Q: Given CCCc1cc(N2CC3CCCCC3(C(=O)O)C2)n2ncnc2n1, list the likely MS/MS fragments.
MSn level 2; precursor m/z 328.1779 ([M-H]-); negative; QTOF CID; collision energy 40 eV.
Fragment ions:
83.0366 5
161.0840 6 C8H9N4-
176.0946 38 C8H10N5-
188.0946 44 C9H10N5-
189.1017 69
255.1597 4 C15H19N4-
284.1883 100 C16H22N5-
CCS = 189.2
